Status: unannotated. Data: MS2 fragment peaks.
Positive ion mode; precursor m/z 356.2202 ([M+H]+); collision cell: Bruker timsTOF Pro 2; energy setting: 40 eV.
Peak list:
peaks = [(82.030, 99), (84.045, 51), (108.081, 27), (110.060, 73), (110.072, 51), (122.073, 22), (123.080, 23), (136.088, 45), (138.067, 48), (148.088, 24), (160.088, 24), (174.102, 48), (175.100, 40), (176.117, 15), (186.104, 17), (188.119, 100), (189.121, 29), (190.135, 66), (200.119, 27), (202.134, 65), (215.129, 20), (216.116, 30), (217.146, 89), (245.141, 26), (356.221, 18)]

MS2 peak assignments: 217.146 C12H17N4+; 202.134 C12H16N3+; 190.135 C11H16N3+; 188.119 C11H14N3+; 110.060 C6H8NO+. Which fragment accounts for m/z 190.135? C11H16N3+. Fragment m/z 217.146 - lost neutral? C6H9N3O. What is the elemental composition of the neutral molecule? C18H25N7O. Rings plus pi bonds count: 10. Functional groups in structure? amide; pyrrolidine. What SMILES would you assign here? CCn1nnc(C)c1C(=O)N1CC(c2nc(C3CC3)n[nH]2)C(C2CC2)C1.
